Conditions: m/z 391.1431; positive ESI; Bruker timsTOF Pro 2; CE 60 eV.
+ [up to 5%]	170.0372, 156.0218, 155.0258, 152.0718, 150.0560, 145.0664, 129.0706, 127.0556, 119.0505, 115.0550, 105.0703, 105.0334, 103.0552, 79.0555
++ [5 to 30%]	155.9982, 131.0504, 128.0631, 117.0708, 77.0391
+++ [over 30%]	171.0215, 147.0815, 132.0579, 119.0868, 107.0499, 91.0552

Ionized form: [M+H]+
What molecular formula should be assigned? C20H23ClN2O4
Groups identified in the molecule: amide; methoxy; secondary amine; benzene ring; aryl chloride
Resolved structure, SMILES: COc1cc(CNC2CCCOc3ccccc32)cc(Cl)c1OCC(N)=O
